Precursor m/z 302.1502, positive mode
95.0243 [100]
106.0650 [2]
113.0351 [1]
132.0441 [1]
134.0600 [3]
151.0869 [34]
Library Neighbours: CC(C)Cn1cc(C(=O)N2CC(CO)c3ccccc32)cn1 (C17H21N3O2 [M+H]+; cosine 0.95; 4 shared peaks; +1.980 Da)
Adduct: [M+H]+
Formula: C16H19N3O3
Smiles: CC(C)Cn1cc(C(=O)Nc2ccccc2CC(=O)O)cn1
Name: 2-{2-[1-(2-methylpropyl)-1H-pyrazole-4-amido]phenyl}acetic acid
Instrument: Bruker timsTOF Pro 2
Collision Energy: 40 eV
Ccs: 173.7
